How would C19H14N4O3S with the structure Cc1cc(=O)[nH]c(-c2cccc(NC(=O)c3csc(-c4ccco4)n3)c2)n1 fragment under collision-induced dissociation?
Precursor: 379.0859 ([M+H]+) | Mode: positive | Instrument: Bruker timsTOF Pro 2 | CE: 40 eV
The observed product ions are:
strong (>30%): 177.9964 [C8H4NO2S+]
medium (5-30%): 106.0290 150.0013 [C7H4NOS+] 361.0749 [C19H13N4O2S+]
weak (<5%): 179.9928 185.0714 [C11H9N2O+] 294.0716
Collision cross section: 195.5
